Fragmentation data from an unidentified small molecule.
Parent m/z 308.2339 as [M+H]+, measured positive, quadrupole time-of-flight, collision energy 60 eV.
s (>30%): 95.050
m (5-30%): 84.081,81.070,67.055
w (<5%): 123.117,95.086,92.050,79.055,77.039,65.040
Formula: C17H29N3O2
Smiles: N(C(=O)N(C)C(C)c1ccco1)C1CC(C)(C)NC(C)(C)C1
Name: 3-[1-(furan-2-yl)ethyl]-3-methyl-1-(2,2,6,6-tetramethylpiperidin-4-yl)urea
